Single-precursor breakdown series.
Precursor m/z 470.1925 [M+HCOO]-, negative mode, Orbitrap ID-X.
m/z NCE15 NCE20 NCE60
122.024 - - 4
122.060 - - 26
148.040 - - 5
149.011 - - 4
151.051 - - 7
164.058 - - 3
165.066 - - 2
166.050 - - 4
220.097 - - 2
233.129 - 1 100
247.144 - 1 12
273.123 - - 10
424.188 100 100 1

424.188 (C23H26N3O5-) is most intense at low collision energy but is overtaken by 233.129 (C13H17N2O2-) at high collision energy.
fragments: 424.188 C23H26N3O5-; 273.123 C15H17N2O3-; 247.144 C14H19N2O2-; 233.129 C13H17N2O2-; 122.060 C7H8NO-
formula: C23H27N3O5
smiles: O=C(Cn1c2c(c(=O)n(C3CCCCC3)c1=O)CCC2)Nc1ccc2c(c1)OCCO2
